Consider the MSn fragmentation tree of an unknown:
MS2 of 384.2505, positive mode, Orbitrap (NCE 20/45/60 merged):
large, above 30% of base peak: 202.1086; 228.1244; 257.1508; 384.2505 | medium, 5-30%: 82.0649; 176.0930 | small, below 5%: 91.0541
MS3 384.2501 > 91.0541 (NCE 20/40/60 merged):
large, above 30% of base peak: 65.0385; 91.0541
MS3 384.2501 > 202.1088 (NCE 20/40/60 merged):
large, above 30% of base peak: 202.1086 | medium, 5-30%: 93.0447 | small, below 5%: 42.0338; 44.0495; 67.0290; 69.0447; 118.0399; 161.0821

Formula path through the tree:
C20H30N7O+ -(C10H18N2O)-> C10H12N5+
{"adduct": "[M+H]+", "formula": "C20H29N7O", "smiles": "Cc1nc(N2CCN(CC(=O)N3CCC(C)CC3)CC2)cc(-n2cccn2)n1"}
